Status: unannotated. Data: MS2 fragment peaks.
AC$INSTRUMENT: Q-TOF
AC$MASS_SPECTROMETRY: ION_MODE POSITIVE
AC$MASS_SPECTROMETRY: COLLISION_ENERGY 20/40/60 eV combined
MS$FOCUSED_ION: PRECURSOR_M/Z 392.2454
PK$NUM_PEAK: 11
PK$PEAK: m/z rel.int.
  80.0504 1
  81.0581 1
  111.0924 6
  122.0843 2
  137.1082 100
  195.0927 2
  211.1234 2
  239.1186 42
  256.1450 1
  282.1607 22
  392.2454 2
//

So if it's [M+H]+, the molecule itself is 392.2454 - 1.0073 = 391.2381 Da.
Candidates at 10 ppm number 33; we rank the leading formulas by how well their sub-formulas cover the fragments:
C23H29N5O +2.3 ppm, 100%
C15H33N7O3S +4.0 ppm, 99%
C18H29F4N5 +5.7 ppm, 98%
C17H34ClN5O3 +7.9 ppm, 74%
Explained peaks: C23H29N5O ties C15H33N7O3S. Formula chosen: C23H29N5O (+2.3 ppm, RDBE 12).
Annotated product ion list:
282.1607 C17H20N3O+, loss of C6H10N2
239.1186 C15H15N2O+, loss of C8H15N3
137.1082 C8H13N2+, loss of C15H17N3O
111.0924 C6H11N2+, loss of C17H19N3O
Formula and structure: C23H29N5O; Cc1nn(C)c(C)c1C(C)NC(=O)c1nn(-c2ccccc2)c2c1CCCCC2
